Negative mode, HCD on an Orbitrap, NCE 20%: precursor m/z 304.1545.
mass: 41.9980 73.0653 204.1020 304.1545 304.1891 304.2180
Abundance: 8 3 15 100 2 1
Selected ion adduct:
[M-H]-
Candidate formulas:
C12H23F4NO3 (+1.2 ppm), C10H20FN7O3 (+2.0 ppm), C17H23NO4 (-3.1 ppm); 9 CHNOPSFCl formulas within 5 ppm
What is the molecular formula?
C17H23NO4
Fragment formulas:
73.0653 C4H9O-; 41.9980 CNO-
Give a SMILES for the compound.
Cc1ccc(C2CN(C(=O)OC(C)(C)C)CC2C(=O)O)cc1
